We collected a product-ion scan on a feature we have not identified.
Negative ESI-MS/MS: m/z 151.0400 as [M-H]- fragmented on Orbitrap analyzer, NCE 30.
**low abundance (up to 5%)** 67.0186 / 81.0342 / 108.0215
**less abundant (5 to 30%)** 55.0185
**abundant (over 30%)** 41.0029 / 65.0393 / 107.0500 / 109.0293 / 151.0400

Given [M-H]-, one obtains M = 151.0400 + 1.0073 = 152.0473 Da.
2 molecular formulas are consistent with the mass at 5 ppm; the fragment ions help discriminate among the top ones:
C8H8O3 -0.4 ppm, 100%
C6H10F2S +1.0 ppm, 29%
Checked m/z 109.0293 again - fits C6H5O2- under C8H8O3, nothing fits under C6H10F2S.
Selected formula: C8H8O3 (error -0.4 ppm, RDBE 5).
So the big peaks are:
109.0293 C6H5O2-, loss of C2H2O
108.0215 C6H4O2-, loss of C2H3O
107.0500 C7H7O-, loss of CO2
65.0393 C5H5-, loss of C3H2O3
41.0029 C2HO-, loss of C6H6O2
Annotated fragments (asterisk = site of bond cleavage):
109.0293 *c1cc(O)cc(O)c1
108.0215 *c1cc(O)cc(O)c1
Identified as 3',5'-Dihydroxyacetophenone (C8H8O3); SMILES: c1(C(C)=O)cc(O)cc(O)c1
